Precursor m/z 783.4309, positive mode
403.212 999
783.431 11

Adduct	[2M+Na]+
Formula	C22H28N4O2
Instrument	Bruker timsTOF Pro 2
Collision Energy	20/40/60 eV combined
Ccs	278.5
